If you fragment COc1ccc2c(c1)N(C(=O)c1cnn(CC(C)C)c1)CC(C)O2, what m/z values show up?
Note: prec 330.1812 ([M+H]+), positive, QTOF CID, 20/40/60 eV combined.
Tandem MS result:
{"data": [[95.025, 100, "C4H3N2O+"], [151.087, 68, "C8H11N2O+"], [165.079, 10, "C9H11NO2+"], [178.087, 23, "C10H12NO2+"], [180.103, 19, "C10H14NO2+"], [206.082, 6, "C11H12NO3+"], [274.119, 18, "C14H16N3O3+"], [330.182, 93, "C18H24N3O3+"]]}
